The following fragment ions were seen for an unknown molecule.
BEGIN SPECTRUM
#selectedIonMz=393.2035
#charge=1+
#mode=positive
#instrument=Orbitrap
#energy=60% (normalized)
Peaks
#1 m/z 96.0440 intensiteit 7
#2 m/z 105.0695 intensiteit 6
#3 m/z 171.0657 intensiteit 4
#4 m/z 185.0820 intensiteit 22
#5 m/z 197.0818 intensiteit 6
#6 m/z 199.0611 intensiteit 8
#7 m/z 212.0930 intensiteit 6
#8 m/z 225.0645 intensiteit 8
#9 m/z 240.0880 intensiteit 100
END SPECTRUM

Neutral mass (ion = [M+H]+): 393.2035 - 1.0073 = 392.1962 Da.
Formula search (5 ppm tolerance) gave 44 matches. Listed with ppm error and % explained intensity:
C21H24N6O2 +0.4 ppm, 100%
C17H29FN2O7 +0.9 ppm, 100%
C18H33FN2O2S2 -1.3 ppm, 94%
C16H25ClN10 +2.6 ppm, 96%
Tied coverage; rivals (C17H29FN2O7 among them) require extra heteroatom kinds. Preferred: C21H24N6O2, +0.4 ppm, RDBE 13.
What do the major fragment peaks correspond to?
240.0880 C12H10N5O+, loss of C9H15NO
212.0930 C11H10N5+, loss of C10H15NO2
197.0818 C11H9N4+, loss of C10H16N2O2
185.0820 C10H9N4+, loss of C11H16N2O2
171.0657 C9H7N4+, loss of C12H18N2O2
105.0695 C8H9+, loss of C13H16N6O2
Confirmed: COC1C2CC3CN(C(=O)Nc4c(-c5cnn(C)c5)nc5ccccn45)C1C3C2 (C21H24N6O2).
